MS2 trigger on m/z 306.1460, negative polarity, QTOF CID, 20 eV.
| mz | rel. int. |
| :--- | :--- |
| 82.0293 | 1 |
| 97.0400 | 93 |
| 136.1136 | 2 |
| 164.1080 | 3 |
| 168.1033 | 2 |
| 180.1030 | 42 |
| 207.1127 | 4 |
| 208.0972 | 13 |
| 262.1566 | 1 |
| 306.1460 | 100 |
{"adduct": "[M-H]-", "neutral_mass": "307.1532", "candidate_formulas": "C15H21N3O4 (+0.2 ppm), C9H22N7O3P (+3.6 ppm), C14H26ClNO4 (-5.7 ppm); 21 CHNOPSFCl formulas within 10 ppm", "formula": "C15H21N3O4", "fragments": "208.0972 C11H14NO3-, 207.1127 C11H15N2O2-, 180.1030 C10H14NO2-, 164.1080 C10H14NO-, 97.0400 C4H5N2O-", "smiles": "Cc1cc(NC(=O)CN2C(C(=O)O)CC3CCCCC32)no1"}
